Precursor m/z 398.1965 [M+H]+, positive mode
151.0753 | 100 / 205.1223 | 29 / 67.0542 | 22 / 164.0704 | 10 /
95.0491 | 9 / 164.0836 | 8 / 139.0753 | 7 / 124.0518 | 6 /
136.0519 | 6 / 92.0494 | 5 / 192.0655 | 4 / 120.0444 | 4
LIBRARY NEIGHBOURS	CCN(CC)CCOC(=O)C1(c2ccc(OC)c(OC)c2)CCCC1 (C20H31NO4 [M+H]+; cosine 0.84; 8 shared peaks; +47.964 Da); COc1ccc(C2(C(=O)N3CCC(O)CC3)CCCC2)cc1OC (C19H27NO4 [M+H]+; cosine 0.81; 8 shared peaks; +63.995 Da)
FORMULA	C23H27NO5
SMILES	CCOC(=O)c1ccc(NC(=O)C2(c3ccc(OC)c(OC)c3)CCCC2)cc1
INSTRUMENT	Orbitrap ID-X
COLLISION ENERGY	NCE 60
